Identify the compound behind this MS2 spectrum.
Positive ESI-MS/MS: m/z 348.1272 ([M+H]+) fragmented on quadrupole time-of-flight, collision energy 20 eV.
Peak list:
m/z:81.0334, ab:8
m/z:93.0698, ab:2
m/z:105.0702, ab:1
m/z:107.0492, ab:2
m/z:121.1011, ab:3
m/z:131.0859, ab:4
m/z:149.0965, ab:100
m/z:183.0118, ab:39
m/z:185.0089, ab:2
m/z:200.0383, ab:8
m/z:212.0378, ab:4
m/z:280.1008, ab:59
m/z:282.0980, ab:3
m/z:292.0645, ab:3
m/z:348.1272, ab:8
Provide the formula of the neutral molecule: C18H21NO4S. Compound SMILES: CC1CCN(C(=O)c2cccc(S(C)(=O)=O)c2)C(c2ccco2)C1.
